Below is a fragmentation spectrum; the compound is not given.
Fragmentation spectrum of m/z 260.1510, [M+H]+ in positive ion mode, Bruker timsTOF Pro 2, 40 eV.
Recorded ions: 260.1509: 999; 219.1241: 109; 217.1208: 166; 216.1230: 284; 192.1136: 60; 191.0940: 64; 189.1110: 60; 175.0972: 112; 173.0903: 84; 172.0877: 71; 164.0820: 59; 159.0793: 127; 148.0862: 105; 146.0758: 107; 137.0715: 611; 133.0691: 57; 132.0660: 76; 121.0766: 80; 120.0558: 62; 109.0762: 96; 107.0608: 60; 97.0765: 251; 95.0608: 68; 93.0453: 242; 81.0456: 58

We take [M+H]+, so the intact neutral weighs 260.1510 - 1.0073 = 259.1437 Da.
There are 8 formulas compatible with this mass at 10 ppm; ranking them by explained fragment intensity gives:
C13H17N5O +1.6 ppm, 87%
C10H18FN5O2 -2.8 ppm, 68%
C11H22N3O2P -4.8 ppm, 59%
Assigned: C13H17N5O; ppm error +1.6; rings + double bonds 8.
Candidate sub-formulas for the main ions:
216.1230 C11H14N5+, loss of C2H4O
175.0972 C9H11N4+, loss of C4H7NO
148.0862 C8H10N3+, loss of C5H8N2O
97.0765 C5H9N2+, loss of C8H9N3O
93.0453 C5H5N2+, loss of C8H13N3O
Structure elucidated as Cc1cc(C)n(-c2cc(N3CCOCC3)ncn2)n1; its formula is C13H17N5O.
